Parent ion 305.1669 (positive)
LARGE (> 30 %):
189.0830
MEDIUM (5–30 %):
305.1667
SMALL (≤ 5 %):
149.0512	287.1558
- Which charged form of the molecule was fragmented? [M+H]+
- Identify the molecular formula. C17H21FN2O2
- PRECURSOR_FORMULA: C17H22FN2O2+
- Determine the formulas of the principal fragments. 189.0830 C11H10FN2+
- Molecular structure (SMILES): CC1(O)CCOCC1C1CCCN1c1cccc(F)c1C#N
- Which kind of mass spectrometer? Bruker timsTOF Pro 2
- Collision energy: 20 eV
- Collision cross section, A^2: 166.9
